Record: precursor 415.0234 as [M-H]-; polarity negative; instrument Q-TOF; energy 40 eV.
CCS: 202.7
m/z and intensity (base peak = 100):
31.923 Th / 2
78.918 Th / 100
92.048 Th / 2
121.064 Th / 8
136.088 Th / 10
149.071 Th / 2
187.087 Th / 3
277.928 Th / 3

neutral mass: 416.0306
formula: C18H17BrN4OS
fragments: 136.088 C7H10N3-, 78.918 Br-
smiles: Cn1nc2c(c1NC(=O)Cc1csc(-c3cccc(Br)c3)n1)CCC2
